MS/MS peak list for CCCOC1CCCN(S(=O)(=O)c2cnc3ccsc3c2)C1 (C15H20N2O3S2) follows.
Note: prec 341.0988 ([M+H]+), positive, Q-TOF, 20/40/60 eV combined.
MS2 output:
STRONG [> 30 %]: 134.006 [C7H4NS+] 136.022 [C7H6NS+] 142.123 [C8H16NO+] 281.042 [C12H13N2O2S2+] 341.099 [C15H21N2O3S2+]
MEDIUM [5–30 %]: 80.050 [C5H6N+] 82.066 [C5H8N+] 100.076 [C5H10NO+] 124.022 151.009 152.017 [C7H6NOS+] 197.968 [C7H4NO2S2+] 226.995 [C8H7N2O2S2+]
WEAK [≤ 5 %]: 78.034 [C5H4N+] 84.081 [C5H10N+] 90.034 92.050 [C6H6N+] 109.011 123.014 199.984 [C7H6NO2S2+]
Collision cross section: 175.0
